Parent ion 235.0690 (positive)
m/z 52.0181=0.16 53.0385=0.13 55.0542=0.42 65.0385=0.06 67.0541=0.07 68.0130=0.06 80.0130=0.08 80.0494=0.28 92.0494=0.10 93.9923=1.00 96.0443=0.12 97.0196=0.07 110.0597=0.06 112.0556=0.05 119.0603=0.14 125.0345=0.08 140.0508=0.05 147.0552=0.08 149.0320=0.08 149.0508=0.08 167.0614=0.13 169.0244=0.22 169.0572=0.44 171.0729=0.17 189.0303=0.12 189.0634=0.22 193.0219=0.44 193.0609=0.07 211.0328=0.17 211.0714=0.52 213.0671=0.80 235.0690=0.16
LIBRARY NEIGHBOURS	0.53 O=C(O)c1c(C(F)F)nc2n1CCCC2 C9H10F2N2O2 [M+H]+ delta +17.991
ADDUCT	[M+H]+
FORMULA	C9H9F3N2O2
FRAGMENTS	193.0219 C6H4F3N2O2+; 169.0572 C8H7F2N2+; 93.9923 C4NO2+
GROUPS	carboxylic acid, imidazole, trifluoromethyl
SMILES	C1CCc2nc(C(F)(F)F)c(C(=O)O)n2C1
NAME	2-(trifluoromethyl)-5H,6H,7H,8H-imidazo[1,2-a]pyridine-3-carboxylic acid
INSTRUMENT	Orbitrap ID-X
COLLISION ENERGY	NCE 60
